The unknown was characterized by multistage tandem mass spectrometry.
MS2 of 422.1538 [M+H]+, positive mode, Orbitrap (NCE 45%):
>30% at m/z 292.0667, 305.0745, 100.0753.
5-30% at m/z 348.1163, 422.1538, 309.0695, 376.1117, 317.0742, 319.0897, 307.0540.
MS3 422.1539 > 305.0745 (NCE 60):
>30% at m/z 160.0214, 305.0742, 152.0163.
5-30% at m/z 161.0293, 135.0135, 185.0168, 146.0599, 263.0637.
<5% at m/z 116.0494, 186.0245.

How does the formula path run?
C23H24N3O3S+ -(C5H11NO2)-> C18H13N2OS+
Question: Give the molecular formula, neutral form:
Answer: C23H23N3O3S
Question: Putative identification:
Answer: Foliglurax
Question: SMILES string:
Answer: ON=c1cc(-c2cc3sccc3cn2)oc2ccc(CCCN3CCOCC3)cc12
